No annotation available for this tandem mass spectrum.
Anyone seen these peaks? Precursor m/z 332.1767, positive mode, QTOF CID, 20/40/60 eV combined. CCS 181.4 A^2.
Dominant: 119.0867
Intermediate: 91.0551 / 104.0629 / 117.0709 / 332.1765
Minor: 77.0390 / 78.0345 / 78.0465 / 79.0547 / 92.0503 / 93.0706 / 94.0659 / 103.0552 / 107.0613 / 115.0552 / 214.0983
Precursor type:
[M+H]+
Determine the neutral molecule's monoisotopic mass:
331.1685
Proposed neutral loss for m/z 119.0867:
C12H11N3O
Diagnostic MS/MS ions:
91.0551 = benzyl/tropylium, 77.0390 = phenyl
Formula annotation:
C21H21N3O
Tentative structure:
CCc1ccc(CN(Cc2cccnc2)C(=O)c2ccccn2)cc1
